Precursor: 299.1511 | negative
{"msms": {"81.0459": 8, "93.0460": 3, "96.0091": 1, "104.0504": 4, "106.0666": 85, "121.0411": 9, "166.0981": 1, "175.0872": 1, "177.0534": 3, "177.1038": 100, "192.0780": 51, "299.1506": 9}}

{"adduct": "[M-H]-", "neutral_mass": "300.1586", "candidate_formulas": "C16H20N4O2 (-0.8 ppm), C13H26F2O3S (+4.3 ppm), C14H25N2O3P (-6.3 ppm), C10H22F2N4O4 (-8.4 ppm); 26 CHNOPSFCl formulas within 10 ppm", "formula": "C16H20N4O2", "rdbe": "9", "smiles": "Cc1ccc(NC(=O)CN(C)C(=O)Cn2ccnc2C)cc1", "instrument": "Bruker timsTOF Pro 2", "collision_energy": "stepped 20/40/60 eV", "ccs": "177.1"}
